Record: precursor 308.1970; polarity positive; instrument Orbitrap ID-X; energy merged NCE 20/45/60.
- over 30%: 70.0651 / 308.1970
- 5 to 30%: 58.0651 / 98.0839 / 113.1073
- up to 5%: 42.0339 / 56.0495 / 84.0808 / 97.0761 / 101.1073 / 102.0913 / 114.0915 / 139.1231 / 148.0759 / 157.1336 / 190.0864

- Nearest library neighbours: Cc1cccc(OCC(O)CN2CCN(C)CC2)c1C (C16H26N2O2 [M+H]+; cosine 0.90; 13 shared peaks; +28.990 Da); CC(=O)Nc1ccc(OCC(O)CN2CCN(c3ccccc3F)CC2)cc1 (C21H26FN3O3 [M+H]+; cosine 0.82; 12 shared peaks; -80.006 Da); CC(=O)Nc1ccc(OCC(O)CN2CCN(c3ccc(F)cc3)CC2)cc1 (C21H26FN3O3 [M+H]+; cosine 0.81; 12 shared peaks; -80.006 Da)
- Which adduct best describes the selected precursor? [M+H]+
- Chemical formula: C16H25N3O3
- Any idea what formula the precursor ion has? C16H26N3O3+
- Give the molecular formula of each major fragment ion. 113.1073 C6H13N2+, 70.0651 C4H8N+, 58.0651 C3H8N+
- Neutral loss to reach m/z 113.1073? C10H13NO3
- Total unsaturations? 6
- Groups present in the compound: amide; alcohol; tertiary amine; benzene ring; piperazine
- Which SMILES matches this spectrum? CC(=O)Nc1ccc(OCC(O)CN2CCN(C)CC2)cc1
